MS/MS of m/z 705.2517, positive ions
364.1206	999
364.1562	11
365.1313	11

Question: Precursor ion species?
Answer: [2M+Na]+
Question: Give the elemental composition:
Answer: C17H19N5OS
Question: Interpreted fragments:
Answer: 364.1206 C17H19N5NaOS+
Question: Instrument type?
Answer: Bruker timsTOF Pro 2
Question: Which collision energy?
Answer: 60 eV
Question: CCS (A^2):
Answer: 256.7
